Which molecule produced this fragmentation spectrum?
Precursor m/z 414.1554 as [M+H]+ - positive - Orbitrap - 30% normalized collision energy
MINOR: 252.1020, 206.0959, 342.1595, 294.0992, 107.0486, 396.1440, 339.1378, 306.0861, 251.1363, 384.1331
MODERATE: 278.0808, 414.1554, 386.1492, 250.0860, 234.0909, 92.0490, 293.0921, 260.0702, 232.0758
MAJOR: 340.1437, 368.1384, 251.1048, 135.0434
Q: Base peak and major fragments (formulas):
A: 135.0434 C8H7O2+, 92.0490 C6H6N+
Q: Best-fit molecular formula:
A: C23H19N5O3
Q: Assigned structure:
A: O=C(O)c1ccc(Cn2cc(-c3ccc(C(=O)NCc4cccnc4)cc3)nn2)cc1
Q: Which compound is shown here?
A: 4-((4-(4-((Pyridin-3-ylmethyl)carbamoyl)phenyl)-1H-1,2,3-triazol-1-yl)methyl)benzoic acid
